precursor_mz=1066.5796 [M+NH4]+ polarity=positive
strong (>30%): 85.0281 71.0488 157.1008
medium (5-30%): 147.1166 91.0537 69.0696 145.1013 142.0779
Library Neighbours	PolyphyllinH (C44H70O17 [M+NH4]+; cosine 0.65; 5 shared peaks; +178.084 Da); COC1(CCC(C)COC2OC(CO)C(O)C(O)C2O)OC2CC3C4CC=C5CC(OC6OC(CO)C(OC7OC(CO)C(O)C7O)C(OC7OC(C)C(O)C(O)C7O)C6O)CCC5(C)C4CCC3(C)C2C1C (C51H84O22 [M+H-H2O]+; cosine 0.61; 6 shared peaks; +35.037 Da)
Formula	C51H84O22
Np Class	Terpenoids > Steroids > Furostane steroids
Smiles	CC(CCC1(O)OC2CC3C4CC=C5CC(OC6OC(CO)C(OC7OC(C)C(O)C(O)C7O)C(O)C6OC6OC(C)C(O)C(O)C6O)CCC5(C)C4CCC3(C)C2C1C)COC1OC(CO)C(O)C(O)C1O
Reported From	Tribulus terrestris, Trigonella foenum-graecum, among others
Instrument	Orbitrap ID-X
Collision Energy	NCE 60
